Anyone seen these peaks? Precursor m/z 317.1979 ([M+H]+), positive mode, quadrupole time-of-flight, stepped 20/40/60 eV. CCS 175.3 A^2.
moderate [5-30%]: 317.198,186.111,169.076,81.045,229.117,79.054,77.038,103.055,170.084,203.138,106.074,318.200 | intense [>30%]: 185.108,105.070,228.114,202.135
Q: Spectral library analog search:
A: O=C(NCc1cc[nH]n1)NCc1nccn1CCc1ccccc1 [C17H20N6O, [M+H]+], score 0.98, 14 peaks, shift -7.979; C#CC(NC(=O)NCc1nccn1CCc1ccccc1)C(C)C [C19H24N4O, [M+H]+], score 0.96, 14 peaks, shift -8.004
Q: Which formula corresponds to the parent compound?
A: C17H24N4O2
Q: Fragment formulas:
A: 228.114 C13H14N3O+, 202.135 C12H16N3+, 185.108 C12H13N2+, 169.076 C11H9N2+, 105.070 C8H9+, 81.045 C4H5N2+, 79.054 C6H7+, 77.038 C6H5+
Q: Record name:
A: 3-(2-hydroxy-2-methylpropyl)-1-{[1-(2-phenylethyl)-1H-imidazol-2-yl]methyl}urea
Q: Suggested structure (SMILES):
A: N(Cc1nccn1CCc1ccccc1)C(=O)NCC(C)(C)O
